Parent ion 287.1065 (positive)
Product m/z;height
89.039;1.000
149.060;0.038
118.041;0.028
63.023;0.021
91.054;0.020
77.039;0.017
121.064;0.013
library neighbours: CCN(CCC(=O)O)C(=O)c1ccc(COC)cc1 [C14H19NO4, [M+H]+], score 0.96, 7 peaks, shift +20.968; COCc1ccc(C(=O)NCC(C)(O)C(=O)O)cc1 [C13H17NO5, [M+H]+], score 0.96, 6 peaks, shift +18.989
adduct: [M+H]+
candidate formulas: C20H14O2 (-0.5 ppm), C12H18N2O4S (+1.7 ppm), C11H20ClFO5 (+3.1 ppm), C8H18N2O9 (-7.0 ppm); 41 CHNOPSFCl formulas within 10 ppm
formula: C12H18N2O4S
rdbe: 5
name: N-(2-methanesulfonamidoethyl)-4-(methoxymethyl)benzamide
smiles: c1(COC)ccc(C(=O)NCCNS(C)(=O)=O)cc1
instrument: Bruker timsTOF Pro 2
collision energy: 60 eV
ccs: 166.6
